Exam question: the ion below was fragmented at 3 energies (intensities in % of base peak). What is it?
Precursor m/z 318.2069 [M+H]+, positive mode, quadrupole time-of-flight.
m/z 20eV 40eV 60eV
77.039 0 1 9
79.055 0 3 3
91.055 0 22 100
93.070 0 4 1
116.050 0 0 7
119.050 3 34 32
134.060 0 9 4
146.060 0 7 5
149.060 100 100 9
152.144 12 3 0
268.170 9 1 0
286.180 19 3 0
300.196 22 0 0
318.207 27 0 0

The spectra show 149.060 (C9H9O2+) as the strongest signal at low energy, with 91.055 (C7H7+) taking its place at high energy.
FORMULA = C19H27NO3
SMILES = C1(C2CCCCC2O)CCCN1C(=O)c1ccccc1COC
NAME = 2-{1-[2-(methoxymethyl)benzoyl]pyrrolidin-2-yl}cyclohexan-1-ol
